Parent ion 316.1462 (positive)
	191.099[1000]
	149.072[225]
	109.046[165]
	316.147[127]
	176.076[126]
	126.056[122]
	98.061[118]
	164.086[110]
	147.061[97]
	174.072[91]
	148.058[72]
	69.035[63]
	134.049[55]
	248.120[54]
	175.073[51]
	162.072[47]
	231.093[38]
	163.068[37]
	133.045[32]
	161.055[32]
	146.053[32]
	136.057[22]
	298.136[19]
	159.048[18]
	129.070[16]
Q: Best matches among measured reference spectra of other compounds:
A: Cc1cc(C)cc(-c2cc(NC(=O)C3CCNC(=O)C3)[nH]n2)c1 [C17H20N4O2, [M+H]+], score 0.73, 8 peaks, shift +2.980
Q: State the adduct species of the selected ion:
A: [M+H]+
Q: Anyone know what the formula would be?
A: C17H18FN3O2
Q: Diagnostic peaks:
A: 109.046 = fluorobenzyl
Q: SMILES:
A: Cc1ccc(F)cc1C1(c2noc(CNC(=O)C3CC3)n2)CC1
Q: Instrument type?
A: Bruker timsTOF Pro 2
Q: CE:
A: stepped 20/40/60 eV
Q: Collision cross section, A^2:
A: 169.9
